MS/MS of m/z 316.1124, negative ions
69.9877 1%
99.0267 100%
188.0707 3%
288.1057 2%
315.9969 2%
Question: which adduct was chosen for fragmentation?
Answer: [M-H]-
Question: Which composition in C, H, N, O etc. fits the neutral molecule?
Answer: C16H19N3O2S
Question: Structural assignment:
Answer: C1c2ccccc2COC1CNC(=O)c1snnc1CCC
Question: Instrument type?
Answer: Orbitrap ID-X
Question: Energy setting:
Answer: 20% (normalized)
